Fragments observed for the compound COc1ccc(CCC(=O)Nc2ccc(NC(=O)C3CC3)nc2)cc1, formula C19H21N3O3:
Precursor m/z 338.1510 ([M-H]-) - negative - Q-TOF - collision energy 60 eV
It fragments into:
MZ Abundance ion
107.0491 16 C7H7O-
119.0497 100 C8H7O-
134.0356 16 C6H4N3O-
216.0769 14 C11H10N3O2-
